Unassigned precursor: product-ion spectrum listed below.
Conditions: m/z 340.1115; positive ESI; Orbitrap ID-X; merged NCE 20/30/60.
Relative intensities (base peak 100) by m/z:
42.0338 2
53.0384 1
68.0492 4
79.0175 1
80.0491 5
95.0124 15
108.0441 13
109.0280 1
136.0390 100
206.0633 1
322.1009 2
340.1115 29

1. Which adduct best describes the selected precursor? [M+H]+
2. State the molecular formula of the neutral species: C18H17N3O2S
3. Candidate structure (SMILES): Cc1ccc(-c2nc(NC(=O)c3ccc(=O)n(C)c3)sc2C)cc1
